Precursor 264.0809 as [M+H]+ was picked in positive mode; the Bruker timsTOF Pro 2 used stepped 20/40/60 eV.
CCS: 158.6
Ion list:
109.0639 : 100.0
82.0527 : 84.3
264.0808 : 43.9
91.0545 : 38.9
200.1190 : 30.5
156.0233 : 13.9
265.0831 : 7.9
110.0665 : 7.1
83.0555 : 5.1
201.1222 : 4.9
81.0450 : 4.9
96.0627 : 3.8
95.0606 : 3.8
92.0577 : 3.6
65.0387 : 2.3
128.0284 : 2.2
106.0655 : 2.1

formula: C12H13N3O2S
smiles: Nc1ccc(NS(=O)(=O)Cc2ccccc2)cn1
name: N-(6-aminopyridin-3-yl)-1-phenylmethanesulfonamide
